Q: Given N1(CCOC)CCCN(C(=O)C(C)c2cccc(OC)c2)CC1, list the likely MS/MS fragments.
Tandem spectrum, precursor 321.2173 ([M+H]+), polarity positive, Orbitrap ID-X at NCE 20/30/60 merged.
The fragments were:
[(321.217 1.00)  (135.080 0.75)  (220.133 0.57)  (105.070 0.35)  (159.149 0.30)  (278.175 0.09)  (102.091 0.09)  (58.065 0.08)  (116.107 0.08)  (79.054 0.08)  (103.054 0.07)  (99.092 0.06)]
